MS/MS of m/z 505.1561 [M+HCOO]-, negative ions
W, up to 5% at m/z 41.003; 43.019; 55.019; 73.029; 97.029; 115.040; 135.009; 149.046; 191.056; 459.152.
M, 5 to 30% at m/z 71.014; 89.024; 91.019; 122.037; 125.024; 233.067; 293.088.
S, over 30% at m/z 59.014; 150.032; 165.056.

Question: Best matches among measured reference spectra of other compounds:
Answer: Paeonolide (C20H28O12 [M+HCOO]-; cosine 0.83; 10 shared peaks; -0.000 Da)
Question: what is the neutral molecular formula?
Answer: C20H28O12
Question: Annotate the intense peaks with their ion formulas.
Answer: 293.088 C11H17O9-; 165.056 C9H9O3-; 150.032 C8H6O3-; 122.037 C7H6O2-; 59.014 C2H3O2-
Question: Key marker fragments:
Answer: 59.014 = acetate or sugar cross-ring ion
Question: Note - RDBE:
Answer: 7
Question: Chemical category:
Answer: Organic oxygen compounds / Organooxygen compounds
Question: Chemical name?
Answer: Apiopaeonoside
Question: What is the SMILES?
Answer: COc1ccc(C(C)=O)c(OC2OC(COC3OCC(O)(CO)C3O)C(O)C(O)C2O)c1
Question: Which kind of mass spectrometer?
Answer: Orbitrap ID-X, MSn scans merged into one pseudo-MS2
Question: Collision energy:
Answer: merged NCE 15/20/40/60
